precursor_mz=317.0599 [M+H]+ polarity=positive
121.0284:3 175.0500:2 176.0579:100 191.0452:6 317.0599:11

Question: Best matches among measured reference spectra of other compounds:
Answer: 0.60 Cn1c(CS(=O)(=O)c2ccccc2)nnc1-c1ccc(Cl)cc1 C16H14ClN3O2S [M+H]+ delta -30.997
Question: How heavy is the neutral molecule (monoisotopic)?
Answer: 316.0518
Question: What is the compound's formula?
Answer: C15H12N2O4S
Question: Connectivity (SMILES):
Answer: O=C1NN=C(CS(=O)(=O)c2ccccc2)Oc2ccccc21
Question: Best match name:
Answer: 2-[(phenylsulfonyl)methyl]-1,3,4-benzoxadiazepin-5-ol
Question: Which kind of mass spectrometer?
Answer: Orbitrap ID-X
Question: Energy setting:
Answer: NCE 30
